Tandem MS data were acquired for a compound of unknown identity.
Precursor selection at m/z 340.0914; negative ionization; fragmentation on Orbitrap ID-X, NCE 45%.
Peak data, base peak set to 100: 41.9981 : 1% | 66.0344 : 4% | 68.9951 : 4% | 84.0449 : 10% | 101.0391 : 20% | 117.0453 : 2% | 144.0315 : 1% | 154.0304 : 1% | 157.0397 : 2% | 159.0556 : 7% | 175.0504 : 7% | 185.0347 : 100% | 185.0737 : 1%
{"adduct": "[M-H]-", "formula": "C15H14F3N3O3", "smiles": "O=C(Cc1n[nH]c(=O)c2ccccc12)N1CCOC(C(F)(F)F)C1"}
